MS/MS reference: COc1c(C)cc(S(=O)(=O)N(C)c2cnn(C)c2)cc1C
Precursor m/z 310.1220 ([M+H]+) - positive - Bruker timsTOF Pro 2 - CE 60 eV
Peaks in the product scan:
69.0455|0.28 C3H5N2+;
77.0392|0.11 C6H5+;
79.0554|0.11;
83.0612|0.49 C4H7N2+;
93.0459|0.10 C5H5N2+;
96.0565|0.19 C4H6N3+;
103.0552|0.07 C8H7+;
110.0719|1.00 C5H8N3+
Ion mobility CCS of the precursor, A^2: 177.8
